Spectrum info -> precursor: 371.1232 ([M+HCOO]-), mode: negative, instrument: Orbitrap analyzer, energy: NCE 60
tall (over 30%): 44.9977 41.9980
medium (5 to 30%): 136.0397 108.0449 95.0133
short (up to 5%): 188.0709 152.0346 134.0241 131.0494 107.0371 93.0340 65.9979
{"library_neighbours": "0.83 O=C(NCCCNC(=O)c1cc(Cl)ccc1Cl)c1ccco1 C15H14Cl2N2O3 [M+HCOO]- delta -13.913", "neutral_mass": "326.1267", "formula": "C18H18N2O4", "smiles": "O=C(NCC1(O)CCc2ccccc21)Nc1ccc2c(c1)OCO2"}
